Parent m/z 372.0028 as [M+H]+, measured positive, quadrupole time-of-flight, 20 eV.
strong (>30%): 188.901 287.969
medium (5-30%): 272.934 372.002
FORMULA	C13H14BrN3O3S
SMILES	O(C)C1CC(c2nnc(C)o2)N(C(=O)c2csc(Br)c2)C1
